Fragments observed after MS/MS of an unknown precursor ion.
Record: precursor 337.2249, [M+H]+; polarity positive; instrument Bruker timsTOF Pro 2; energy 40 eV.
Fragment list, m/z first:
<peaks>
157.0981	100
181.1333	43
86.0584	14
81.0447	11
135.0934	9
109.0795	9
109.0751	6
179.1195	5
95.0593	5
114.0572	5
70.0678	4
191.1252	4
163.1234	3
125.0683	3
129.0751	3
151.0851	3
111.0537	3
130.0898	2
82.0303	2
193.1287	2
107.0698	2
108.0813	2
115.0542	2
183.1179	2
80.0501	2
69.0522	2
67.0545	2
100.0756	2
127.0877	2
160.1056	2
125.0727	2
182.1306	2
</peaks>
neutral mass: 336.2161
precursor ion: C17H29N4O3+
fragments: 181.1333 C10H17N2O+, 179.1195 C10H15N2O+, 157.0981 C7H13N2O2+, 135.0934 C8H11N2+, 109.0751 C6H9N2+, 95.0593 C5H7N2+, 86.0584 C4H8NO+, 81.0447 C4H5N2+
formula: C17H28N4O3
rdbe: 6
groups: amide, methoxy, tertiary amine, pyrazole
smiles: CCn1nccc1C1OCCCC1CN1CC(NC(=O)COC)C1
